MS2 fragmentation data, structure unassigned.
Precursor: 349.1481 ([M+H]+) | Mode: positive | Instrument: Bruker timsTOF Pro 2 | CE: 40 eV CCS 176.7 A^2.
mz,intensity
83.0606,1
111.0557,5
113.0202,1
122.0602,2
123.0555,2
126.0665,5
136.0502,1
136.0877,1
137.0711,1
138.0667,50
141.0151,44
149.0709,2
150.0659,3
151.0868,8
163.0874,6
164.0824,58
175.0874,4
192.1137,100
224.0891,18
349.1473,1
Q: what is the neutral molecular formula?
C17H18F2N4O2
Structure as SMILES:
Cn1ccnc(N2CCCC(NC(=O)c3cccc(F)c3F)C2)c1=O
